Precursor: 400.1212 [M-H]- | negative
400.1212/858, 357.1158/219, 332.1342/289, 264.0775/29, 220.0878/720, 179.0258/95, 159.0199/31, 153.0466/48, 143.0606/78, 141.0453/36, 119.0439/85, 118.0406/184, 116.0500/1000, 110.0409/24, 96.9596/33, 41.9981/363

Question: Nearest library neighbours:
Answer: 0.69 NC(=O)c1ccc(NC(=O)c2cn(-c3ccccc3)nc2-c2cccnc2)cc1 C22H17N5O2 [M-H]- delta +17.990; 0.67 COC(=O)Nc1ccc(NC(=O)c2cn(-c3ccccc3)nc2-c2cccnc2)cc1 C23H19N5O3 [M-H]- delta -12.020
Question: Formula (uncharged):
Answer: C22H16FN5O2
Question: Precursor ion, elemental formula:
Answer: C22H15FN5O2-
Question: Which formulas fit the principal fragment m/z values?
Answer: 357.1158 C21H14FN4O-, 220.0878 C14H10N3-, 179.0258 C8H4FN2O2-, 159.0199 C8H3N2O2-, 153.0466 C7H6FN2O-, 143.0606 C9H7N2-, 141.0453 C9H5N2-, 41.9981 CNO-
Question: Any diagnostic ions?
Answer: 41.9981 = cyanate
Question: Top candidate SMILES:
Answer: c1cc(NC(=O)c2cn(-c3ccccc3)nc2-c2ccncc2)cc(C(N)=O)c1F
Question: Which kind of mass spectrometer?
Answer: Orbitrap ID-X
Question: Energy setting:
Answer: stepped or merged NCE 20/30/60
